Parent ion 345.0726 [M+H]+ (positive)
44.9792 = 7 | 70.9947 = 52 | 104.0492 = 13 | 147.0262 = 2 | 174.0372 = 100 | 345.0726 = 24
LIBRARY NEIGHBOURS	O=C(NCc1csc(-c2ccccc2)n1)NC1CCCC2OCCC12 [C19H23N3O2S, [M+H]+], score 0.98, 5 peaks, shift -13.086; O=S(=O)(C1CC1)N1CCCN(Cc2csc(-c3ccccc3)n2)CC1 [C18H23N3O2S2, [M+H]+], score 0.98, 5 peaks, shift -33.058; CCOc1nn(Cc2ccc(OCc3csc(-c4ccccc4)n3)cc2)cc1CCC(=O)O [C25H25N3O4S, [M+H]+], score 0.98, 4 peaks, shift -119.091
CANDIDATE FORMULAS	C17H16N2O2S2 (0.0 ppm), C15H10F2N6S (-0.7 ppm), C9H18ClFN6OS2 (-0.8 ppm), C11H22Cl2N4S2 (-2.8 ppm); 60 CHNOPSFCl formulas within 5 ppm
FORMULA	C17H16N2O2S2
FRAGMENTS	174.0372 C10H8NS+
GROUPS	sulfonamide, benzene ring, thiazole
SMILES	Cc1ccc(S(=O)(=O)NCc2csc(-c3ccccc3)n2)cc1
INSTRUMENT	Orbitrap ID-X
COLLISION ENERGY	stepped or merged NCE 20/30/60
